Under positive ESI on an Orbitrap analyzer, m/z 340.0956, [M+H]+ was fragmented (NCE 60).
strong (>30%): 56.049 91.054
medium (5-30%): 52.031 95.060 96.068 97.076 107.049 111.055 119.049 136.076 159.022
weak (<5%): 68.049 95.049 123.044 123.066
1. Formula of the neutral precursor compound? C14H17N3O5S
2. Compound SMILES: c1cc(O)ccc1CC(NS(=O)(=O)c1cnn(C)c1C)C(=O)O
